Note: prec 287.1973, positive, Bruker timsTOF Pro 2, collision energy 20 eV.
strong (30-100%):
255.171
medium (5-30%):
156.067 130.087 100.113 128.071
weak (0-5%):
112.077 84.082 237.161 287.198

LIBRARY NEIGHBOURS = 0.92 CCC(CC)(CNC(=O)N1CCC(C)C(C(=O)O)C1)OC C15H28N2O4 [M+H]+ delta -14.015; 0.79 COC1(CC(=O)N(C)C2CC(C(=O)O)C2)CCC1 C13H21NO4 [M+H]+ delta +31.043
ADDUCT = [M+H]+
FORMULA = C14H26N2O4
FRAGMENTS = 255.171 C13H23N2O3+, 156.067 C7H10NO3+, 130.087 C6H12NO2+, 128.071 C6H10NO2+, 100.113 C6H14N+
SMILES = CCC(CC)(CNC(=O)N1CCC(C)(C(=O)O)C1)OC
